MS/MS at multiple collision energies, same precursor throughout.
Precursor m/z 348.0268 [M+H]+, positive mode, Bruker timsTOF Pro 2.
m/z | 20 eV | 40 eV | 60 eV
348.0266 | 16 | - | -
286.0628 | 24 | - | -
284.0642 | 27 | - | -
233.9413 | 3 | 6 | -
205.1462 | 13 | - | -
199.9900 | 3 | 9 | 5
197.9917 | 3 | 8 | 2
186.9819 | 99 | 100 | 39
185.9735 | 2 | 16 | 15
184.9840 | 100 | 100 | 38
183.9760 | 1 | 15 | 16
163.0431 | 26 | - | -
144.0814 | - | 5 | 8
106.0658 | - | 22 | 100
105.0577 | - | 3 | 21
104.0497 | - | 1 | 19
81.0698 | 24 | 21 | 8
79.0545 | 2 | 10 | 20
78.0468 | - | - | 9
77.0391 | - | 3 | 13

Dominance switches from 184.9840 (C7H8BrN+) to 106.0658 (C7H8N+) across the collision energy range.
{"formula": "C13H18BrNO3S", "smiles": "Cc1cc(Br)ccc1NS(=O)(=O)CC1CCCCO1"}
